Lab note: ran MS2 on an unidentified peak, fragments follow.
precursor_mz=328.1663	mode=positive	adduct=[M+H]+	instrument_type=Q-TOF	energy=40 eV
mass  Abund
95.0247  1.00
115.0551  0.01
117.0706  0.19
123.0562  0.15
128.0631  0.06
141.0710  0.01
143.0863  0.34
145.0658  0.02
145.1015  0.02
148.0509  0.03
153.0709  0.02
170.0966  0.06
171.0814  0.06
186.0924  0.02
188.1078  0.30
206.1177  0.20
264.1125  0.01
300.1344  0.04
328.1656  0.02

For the [M+H]+ case the neutral comes to 328.1663 - 1.0073 = 327.1590 Da.
Neutral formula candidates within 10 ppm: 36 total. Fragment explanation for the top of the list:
C11H21N9OS +0.1 ppm, 99%
C18H21N3O3 +2.2 ppm, 99%
C12H22N7O2P +5.4 ppm, 99%
C11H18FN9O2 +7.0 ppm, 99%
Tied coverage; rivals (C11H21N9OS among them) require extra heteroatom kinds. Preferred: C18H21N3O3, +2.2 ppm, RDBE 10.
The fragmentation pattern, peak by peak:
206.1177 C12H16NO2+, loss of C6H6N2O
188.1078 C12H14NO+, loss of C6H8N2O2
171.0814 C12H11O+, loss of C6H11N3O2
170.0966 C12H12N+, loss of C6H10N2O3
143.0863 C11H11+, loss of C7H11N3O3
128.0631 C10H8+, loss of C8H14N3O3
123.0562 C6H7N2O+, loss of C12H15NO2
117.0706 C9H9+, loss of C9H13N3O3
95.0247 C4H3N2O+, loss of C14H19NO2
Best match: 2-[1-(1-ethyl-1H-pyrazole-5-carbonyl)piperidin-4-yl]benzoic acid (C18H21N3O3), SMILES CCn1nccc1C(=O)N1CCC(c2ccccc2C(=O)O)CC1
